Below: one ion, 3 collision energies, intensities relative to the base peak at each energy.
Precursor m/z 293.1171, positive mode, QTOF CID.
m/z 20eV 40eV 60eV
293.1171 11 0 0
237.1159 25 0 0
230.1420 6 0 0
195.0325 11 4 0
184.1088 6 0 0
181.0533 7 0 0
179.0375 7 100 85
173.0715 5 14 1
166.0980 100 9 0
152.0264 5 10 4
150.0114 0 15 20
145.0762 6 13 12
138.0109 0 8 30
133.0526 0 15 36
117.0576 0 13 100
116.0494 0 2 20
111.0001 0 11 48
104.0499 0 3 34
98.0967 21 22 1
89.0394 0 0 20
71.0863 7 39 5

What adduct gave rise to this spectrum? [M+H]+
For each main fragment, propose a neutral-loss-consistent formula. 166.0980 C8H12N3O+; 138.0109 C7H5ClN+; 111.0001 C6H4Cl+; 104.0499 C7H6N+; 71.0863 C5H11+
Give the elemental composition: C14H17ClN4O
What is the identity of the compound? N-(2-chlorophenyl)-1-(3-methylbutyl)-1H-1,2,3-triazole-4-carboxamide
SMILES: CC(C)CCn1cc(C(=O)Nc2ccccc2Cl)nn1
